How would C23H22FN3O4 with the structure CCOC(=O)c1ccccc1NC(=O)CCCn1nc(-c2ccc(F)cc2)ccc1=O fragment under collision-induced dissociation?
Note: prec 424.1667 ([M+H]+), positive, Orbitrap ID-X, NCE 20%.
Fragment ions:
231.0931:71(C13H12FN2O+) 259.0880:999(C14H12FN2O2+) 378.1249:105(C21H17FN3O3+)
